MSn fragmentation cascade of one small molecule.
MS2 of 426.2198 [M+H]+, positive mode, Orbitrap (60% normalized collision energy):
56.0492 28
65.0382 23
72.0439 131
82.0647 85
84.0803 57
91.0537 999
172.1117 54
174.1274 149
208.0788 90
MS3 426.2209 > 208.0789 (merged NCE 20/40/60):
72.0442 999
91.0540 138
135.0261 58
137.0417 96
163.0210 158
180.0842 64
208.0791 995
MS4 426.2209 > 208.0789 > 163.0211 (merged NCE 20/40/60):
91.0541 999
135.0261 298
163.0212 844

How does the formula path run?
C24H32N3O2S+ -(C13H18N2O)-> C11H14NOS+ -(C2H7N)-> C9H7OS+
- Neutral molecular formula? C24H31N3O2S
- Structure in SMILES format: CN(C)C(=O)c1cc2c(s1)CCC(C(=O)NC1CCN(Cc3ccccc3)CC1)C2
- Compound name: N5-(1-BENZYLPIPERIDIN-4-YL)-N2,N2-DIMETHYL-4,5,6,7-TETRAHYDRO-1-BENZOTHIOPHENE-2,5-DICARBOXAMIDE
